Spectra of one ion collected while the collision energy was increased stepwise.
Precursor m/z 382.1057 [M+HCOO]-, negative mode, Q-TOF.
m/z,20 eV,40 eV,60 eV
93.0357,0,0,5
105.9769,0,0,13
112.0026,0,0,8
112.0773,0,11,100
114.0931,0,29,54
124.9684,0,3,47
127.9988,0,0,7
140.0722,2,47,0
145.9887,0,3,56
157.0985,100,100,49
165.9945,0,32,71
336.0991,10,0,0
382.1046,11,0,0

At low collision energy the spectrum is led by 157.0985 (C7H13N2O2-); at high energy, 112.0773 (C6H10NO-) takes over.
{"formula": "C13H18F3N3O2S", "smiles": "O=C(NCCc1nc(C(F)(F)F)cs1)NC1CCCCC1O", "name": "1-(2-hydroxycyclohexyl)-3-{2-[4-(trifluoromethyl)-1,3-thiazol-2-yl]ethyl}urea"}
